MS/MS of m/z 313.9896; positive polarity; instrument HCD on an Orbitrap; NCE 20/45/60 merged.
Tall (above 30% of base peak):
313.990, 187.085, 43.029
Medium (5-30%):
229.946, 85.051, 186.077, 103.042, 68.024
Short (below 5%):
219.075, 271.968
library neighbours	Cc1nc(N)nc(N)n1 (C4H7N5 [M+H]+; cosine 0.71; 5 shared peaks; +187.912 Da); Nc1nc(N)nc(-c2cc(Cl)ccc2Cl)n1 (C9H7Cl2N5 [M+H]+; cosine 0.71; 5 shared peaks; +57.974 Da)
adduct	[M+H]+
formula	C9H8IN5
rdbe	8
groups	benzene ring
smiles	Nc1nc(N)nc(-c2ccc(I)cc2)n1
